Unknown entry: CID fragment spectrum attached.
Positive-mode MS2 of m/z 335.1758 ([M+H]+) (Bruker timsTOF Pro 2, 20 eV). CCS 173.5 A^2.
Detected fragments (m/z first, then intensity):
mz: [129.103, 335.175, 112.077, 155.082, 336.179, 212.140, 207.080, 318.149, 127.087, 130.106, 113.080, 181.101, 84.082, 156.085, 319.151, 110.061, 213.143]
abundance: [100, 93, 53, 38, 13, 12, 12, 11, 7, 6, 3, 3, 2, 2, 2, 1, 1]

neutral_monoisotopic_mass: 334.1675. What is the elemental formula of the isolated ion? C13H27N4O4S+. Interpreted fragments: 318.149 C13H24N3O4S+, 212.140 C10H18N3O2+, 207.080 C7H15N2O3S+, 155.082 C7H11N2O2+, 129.103 C6H13N2O+, 127.087 C6H11N2O+, 112.077 C6H10NO+. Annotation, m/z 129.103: C6H13N2O+. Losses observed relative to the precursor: H3N (ammonia) to 318.149. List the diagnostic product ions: 84.082 = tetrahydropyridinium (piperidine type). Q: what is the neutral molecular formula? C13H26N4O4S. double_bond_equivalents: 3. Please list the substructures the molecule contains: amide; sulfonamide; urea; piperidine. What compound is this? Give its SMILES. N(CCCN(CC)S(C)(=O)=O)C(=O)N1CCC(C(N)=O)CC1. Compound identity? N1-[3-(N-ethylmethanesulfonamido)propyl]piperidine-1,4-dicarboxamide.
